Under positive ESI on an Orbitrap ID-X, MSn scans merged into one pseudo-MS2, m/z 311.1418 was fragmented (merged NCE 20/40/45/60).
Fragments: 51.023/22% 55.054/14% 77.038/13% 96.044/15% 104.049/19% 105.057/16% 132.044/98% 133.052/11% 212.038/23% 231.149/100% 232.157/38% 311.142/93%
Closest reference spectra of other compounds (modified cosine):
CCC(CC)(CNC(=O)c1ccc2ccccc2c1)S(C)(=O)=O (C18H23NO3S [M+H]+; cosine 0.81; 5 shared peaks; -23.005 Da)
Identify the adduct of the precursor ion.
[M+H]+
What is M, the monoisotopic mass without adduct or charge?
310.1351
Formula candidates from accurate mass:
C13H24FO5P (0.0 ppm), C10H23ClN6OS (+0.9 ppm), C16H15FN6 (+1.0 ppm), C9H23N6O2PS (+1.4 ppm), C15H22N2O3S (-1.9 ppm); 18 CHNOPSFCl formulas within 5 ppm
Formula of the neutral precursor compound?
C15H22N2O3S
Which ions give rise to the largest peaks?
232.157 C14H20N2O+, 231.149 C14H19N2O+, 132.044 C8H6NO+
Report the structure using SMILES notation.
c1cc(C(=O)N2CCCCCC2)ccc1N(C)S(C)(=O)=O
